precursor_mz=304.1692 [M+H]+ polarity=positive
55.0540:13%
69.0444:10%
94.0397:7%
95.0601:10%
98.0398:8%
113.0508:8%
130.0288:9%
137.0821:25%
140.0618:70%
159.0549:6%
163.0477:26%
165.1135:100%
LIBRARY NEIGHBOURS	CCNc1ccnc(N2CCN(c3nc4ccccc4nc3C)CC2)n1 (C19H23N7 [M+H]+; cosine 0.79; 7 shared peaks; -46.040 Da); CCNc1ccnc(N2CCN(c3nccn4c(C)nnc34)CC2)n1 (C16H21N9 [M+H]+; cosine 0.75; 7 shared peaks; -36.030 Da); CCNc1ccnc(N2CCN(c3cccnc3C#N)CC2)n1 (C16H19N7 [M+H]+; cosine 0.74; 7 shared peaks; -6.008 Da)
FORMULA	C14H18FN7
SMILES	CCNc1ccnc(N2CCN(c3ncc(F)cn3)CC2)n1
INSTRUMENT	Orbitrap ID-X
COLLISION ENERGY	NCE 60
